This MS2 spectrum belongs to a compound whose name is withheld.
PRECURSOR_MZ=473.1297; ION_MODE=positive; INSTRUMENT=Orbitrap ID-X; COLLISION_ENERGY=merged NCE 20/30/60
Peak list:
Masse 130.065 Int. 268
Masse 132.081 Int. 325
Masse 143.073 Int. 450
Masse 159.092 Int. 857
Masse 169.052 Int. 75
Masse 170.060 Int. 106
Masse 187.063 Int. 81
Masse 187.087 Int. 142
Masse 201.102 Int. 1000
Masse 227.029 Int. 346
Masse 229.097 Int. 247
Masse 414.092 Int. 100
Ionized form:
[M+H]+
What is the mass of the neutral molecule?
472.1222
Write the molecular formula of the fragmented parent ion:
C22H19F6N2O3+
What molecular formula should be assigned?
C22H18F6N2O3
Calc. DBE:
12
What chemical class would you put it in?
Carboxylic acids and derivatives / Amino acids, peptides, and analogues
Elucidated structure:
c1ccc2c(CC(NC(C)=O)C(=O)OCc3cc(C(F)(F)F)cc(C(F)(F)F)c3)c[nH]c2c1
